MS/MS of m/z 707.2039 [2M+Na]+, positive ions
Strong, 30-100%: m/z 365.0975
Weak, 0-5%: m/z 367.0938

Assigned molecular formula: C15H22N2O3S2
Which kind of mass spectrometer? Bruker timsTOF Pro 2
Collision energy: 60 eV
Collision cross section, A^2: 257.7
